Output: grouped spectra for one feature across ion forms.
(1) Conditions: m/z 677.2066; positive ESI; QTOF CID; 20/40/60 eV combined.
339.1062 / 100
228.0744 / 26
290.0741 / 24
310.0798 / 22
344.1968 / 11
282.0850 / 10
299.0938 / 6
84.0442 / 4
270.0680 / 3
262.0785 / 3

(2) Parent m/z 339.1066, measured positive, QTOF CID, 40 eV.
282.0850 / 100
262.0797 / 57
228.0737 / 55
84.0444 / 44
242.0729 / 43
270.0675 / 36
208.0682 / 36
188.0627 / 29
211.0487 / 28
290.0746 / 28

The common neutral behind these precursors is 338.0997 from 677.2066 as [2M+H]+; 338.0993 from 339.1066 as [M+H]+.
Neutral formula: C15H13F3N4O2
Fragment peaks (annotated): from the [M+H]+ precursor, 282.0850 C13H11F3N3O+, 270.0675 C14H9FN3O2+, 242.0729 C13H9FN3O+, 228.0737 C10H9F3N3+, 84.0444 C4H6NO+
Which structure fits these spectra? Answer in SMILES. O=C1CC(C(=O)Nc2cnn(-c3ccccc3)c2C(F)(F)F)CN1
